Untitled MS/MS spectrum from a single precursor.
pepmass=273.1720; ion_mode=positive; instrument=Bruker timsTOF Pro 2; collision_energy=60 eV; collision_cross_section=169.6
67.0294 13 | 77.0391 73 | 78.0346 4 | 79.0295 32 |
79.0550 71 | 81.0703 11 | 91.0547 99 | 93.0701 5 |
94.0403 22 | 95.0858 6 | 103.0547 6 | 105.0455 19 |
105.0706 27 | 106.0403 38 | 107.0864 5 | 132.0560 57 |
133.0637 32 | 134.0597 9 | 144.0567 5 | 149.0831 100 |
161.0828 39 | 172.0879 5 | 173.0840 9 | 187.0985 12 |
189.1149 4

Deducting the [M+H]+ adduct from the precursor gives 273.1720 - 1.0073 = 272.1647 Da.
Q: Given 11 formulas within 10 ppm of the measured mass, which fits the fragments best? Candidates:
C12H21FN4O2 -0.5 ppm, 53%
C13H25N2O2P -2.4 ppm, 67%
C15H20N4O +3.7 ppm, 100%
C8H17FN10 +9.4 ppm, 86%
Best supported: C15H20N4O, mass error +3.7 ppm, RDBE 8.
Peak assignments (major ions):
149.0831 C7H9N4+, loss of C8H12O
132.0560 C7H6N3+, loss of C8H15NO
91.0547 C7H7+, loss of C8H14N4O
79.0550 C6H7+, loss of C9H14N4O
77.0391 C6H5+, loss of C9H16N4O
Substructures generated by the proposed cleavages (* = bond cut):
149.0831 *N(*)c1cc(C#N)nc(CC)n1
132.0560 *c1cc(C#N)nc(CC)n1
Identified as c1c(C#N)nc(CC)nc1N1CC2CCC1C(CO)C2 (molecular formula C15H20N4O).
